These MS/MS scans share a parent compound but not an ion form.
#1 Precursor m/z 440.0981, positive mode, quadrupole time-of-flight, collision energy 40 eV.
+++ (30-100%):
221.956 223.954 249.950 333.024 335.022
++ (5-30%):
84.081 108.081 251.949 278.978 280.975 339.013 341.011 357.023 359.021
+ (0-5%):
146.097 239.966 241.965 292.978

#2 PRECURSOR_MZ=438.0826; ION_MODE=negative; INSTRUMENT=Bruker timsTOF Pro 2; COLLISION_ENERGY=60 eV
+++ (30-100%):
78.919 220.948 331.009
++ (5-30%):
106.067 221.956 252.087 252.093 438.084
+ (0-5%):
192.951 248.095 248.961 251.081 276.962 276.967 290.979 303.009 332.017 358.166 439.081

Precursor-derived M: 439.0908 from 440.0981 as [M+H]+, 439.0899 from 438.0826 as [M-H]-.
What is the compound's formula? C22H22BrN3O2. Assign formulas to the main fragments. from the [M+H]+ precursor, 333.024 C15H14BrN2O2+; 278.978 C11H8BrN2O2+; 249.950 C10H5BrNO2+; 221.956 C9H5BrNO+; 84.081 C5H10N+. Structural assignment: Cc1cccc(NC2CCN(C(=O)c3cc(=O)c4cc(Br)ccc4[nH]3)CC2)c1.
